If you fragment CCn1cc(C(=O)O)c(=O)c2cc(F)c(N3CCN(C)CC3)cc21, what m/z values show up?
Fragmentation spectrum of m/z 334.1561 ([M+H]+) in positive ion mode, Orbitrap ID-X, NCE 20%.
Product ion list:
Dominant:
290.1665 [C16H21FN3O+] 334.1561 [C17H21FN3O3+]
Intermediate:
233.1088 [C13H14FN2O+]
